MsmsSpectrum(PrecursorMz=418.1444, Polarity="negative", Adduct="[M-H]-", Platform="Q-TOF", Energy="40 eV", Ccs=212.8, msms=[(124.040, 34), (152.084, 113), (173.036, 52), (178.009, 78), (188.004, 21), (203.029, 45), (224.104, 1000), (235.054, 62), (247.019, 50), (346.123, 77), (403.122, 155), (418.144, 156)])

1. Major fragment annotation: 403.122 C19H21N3O5S-; 346.123 C17H20N3O3S-; 235.054 C11H11N2O2S-; 203.029 C10H7N2OS-; 124.040 C6H6NO2-
2. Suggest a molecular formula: C20H25N3O5S
3. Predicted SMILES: CCOC(=O)N1CCCC(C(=O)Nc2nc(-c3ccc(OC)cc3OC)cs2)C1
